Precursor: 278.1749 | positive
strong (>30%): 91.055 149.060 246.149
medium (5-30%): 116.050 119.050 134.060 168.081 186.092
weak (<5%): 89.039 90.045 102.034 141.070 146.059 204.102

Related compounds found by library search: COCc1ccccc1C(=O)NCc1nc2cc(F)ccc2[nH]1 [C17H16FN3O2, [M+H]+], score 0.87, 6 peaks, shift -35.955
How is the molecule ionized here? [M+H]+
Based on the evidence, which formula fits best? C16H23NO3
Formula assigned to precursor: C16H24NO3+
Neutral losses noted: CH4O (methanol) to 246.149
Which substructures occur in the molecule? amide; methoxy; benzene ring
Top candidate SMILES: COCc1ccccc1C(=O)NC1CC(OC(C)C)C1
Which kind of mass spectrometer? Bruker timsTOF Pro 2
Energy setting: stepped 20/40/60 eV
CCS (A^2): 165.1
